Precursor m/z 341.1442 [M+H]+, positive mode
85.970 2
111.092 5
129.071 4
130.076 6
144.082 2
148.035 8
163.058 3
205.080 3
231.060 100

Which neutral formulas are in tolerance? C9H21ClN8O4 (-1.5 ppm), C18H20N4OS (+3.4 ppm), C10H21F5N4OS (+3.8 ppm), C14H25FO6S (+3.9 ppm), C7H17F5N8O2 (-7.5 ppm); 61 CHNOPSFCl formulas within 10 ppm
Neutral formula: C18H20N4OS
Molecular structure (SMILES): Cc1ccc(-c2cnc(NC(=O)NCCn3cccc3)s2)c(C)c1
MS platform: Bruker timsTOF Pro 2
Energy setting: 20/40/60 eV combined
CCS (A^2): 183.0
